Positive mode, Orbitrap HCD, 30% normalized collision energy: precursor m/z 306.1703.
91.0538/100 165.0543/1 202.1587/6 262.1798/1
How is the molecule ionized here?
[M+H]+
Possible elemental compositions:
C17H23NO4 (+1.0 ppm), C10H23N7O2S (-1.2 ppm), C10H20F5N5 (-2.8 ppm); 8 CHNOPSFCl formulas within 5 ppm
What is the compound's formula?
C17H23NO4
Which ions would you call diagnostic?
91.0538 = benzyl/tropylium
Please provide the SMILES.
COC(=O)C(NC(=O)OCc1ccccc1)C1CCCCC1
